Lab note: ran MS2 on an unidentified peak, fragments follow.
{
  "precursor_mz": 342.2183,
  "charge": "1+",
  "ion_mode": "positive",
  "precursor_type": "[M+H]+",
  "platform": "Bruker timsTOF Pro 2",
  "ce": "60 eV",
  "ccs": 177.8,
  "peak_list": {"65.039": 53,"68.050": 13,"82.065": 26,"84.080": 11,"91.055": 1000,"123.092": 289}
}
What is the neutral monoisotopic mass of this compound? 341.2103. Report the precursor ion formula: C20H28N3O2+. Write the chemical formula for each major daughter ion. 123.092 C7H11N2+, 91.055 C7H7+, 65.039 C5H5+. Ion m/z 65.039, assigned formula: C5H5+. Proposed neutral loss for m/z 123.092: C13H17NO2. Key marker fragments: 91.055 = benzyl/tropylium. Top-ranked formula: C20H27N3O2. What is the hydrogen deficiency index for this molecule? 9. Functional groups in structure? amide, benzene ring, pyrazole. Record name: N-[2-(benzyloxy)cyclopentyl]-2-(3,5-dimethyl-1H-pyrazol-4-yl)propanamide. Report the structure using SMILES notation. Cc1n[nH]c(C)c1C(C)C(=O)NC1CCCC1OCc1ccccc1.
